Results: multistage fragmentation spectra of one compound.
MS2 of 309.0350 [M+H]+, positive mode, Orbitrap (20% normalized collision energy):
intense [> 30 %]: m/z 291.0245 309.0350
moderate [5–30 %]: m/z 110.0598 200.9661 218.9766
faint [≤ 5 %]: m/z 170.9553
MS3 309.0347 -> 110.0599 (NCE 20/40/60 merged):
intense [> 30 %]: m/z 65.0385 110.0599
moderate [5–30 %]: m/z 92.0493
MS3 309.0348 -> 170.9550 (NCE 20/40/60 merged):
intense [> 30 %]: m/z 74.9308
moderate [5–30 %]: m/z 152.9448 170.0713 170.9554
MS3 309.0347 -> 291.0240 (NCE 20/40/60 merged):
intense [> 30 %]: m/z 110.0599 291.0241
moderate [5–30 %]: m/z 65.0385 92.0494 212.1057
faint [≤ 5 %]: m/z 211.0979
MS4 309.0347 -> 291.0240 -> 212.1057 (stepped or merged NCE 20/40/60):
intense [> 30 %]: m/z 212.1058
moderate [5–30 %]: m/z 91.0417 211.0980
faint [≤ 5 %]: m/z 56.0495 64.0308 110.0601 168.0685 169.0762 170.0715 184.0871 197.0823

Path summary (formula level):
C12H14BrN4O+ -(C7H10N2O)-> C5H4BrN2+
C12H14BrN4O+ -(H2O)-> C12H12BrN4+ -(Br)-> C12H12N4+
1. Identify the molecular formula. C12H13BrN4O
2. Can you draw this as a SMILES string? n1ccccc1CNC(=O)c1nn(C)c(C)c1Br
